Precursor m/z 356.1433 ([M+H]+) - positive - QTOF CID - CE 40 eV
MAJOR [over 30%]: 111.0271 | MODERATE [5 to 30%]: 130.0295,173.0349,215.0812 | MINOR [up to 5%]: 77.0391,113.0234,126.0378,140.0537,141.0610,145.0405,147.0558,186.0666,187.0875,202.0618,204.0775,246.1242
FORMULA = C19H21N3O2S
NAME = N-methyl-N-[(3-methylthiophen-2-yl)methyl]-4-oxo-3-propyl-3,4-dihydrophthalazine-1-carboxamide
SMILES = CCCn1nc(C(=O)N(C)Cc2sccc2C)c2ccccc2c1=O
